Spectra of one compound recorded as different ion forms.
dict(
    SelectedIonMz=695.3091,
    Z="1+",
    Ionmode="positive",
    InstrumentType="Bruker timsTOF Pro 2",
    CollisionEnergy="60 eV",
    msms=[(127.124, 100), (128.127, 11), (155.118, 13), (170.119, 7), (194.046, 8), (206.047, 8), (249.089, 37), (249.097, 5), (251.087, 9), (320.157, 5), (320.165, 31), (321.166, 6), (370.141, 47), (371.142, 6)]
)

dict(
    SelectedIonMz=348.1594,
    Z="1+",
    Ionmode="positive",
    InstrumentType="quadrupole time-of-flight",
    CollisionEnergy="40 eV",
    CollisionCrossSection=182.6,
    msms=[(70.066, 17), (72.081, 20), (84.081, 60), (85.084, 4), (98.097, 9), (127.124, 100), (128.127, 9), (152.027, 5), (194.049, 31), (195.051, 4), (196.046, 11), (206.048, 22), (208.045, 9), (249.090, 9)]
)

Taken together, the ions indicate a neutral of 347.1509 from 695.3091 as [2M+H]+; 347.1521 from 348.1594 as [M+H]+.
Formula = C17H22ClN5O
Fragments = from the [2M+H]+ precursor, 206.047 C10H9ClN3+, 155.118 C8H15N2O+, 127.124 C7H15N2+
Smiles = N1CCCN(Cc2nnc(-c3ccc(Cl)cc3)n2C)C(CC)C1=O
